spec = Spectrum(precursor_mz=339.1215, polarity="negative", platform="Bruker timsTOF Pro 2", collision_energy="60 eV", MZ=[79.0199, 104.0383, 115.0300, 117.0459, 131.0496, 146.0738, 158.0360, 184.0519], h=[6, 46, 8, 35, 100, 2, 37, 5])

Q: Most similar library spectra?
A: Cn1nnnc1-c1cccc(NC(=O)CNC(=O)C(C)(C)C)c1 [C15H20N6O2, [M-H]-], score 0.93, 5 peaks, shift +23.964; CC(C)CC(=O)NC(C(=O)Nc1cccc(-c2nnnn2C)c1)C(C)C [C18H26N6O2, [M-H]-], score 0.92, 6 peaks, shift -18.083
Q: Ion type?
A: [M-H]-
Q: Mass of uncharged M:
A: 340.1284
Q: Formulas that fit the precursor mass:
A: C16H16N6O3 (+1.1 ppm), C16H16F4N4 (-6.9 ppm), C14H15F3N6O (+8.3 ppm); 66 CHNOPSFCl formulas within 10 ppm
Q: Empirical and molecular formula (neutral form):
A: C16H16N6O3
Q: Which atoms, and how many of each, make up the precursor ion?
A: C16H15N6O3-
Q: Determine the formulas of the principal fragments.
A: 131.0496 C9H7O-, 79.0199 C5H3O-
Q: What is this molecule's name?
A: 2-[(furan-2-yl)formamido]-N-[3-(1-methyl-1H-1,2,3,4-tetrazol-5-yl)phenyl]propanamide
Q: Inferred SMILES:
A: CC(NC(=O)c1ccco1)C(=O)Nc1cccc(-c2nnnn2C)c1
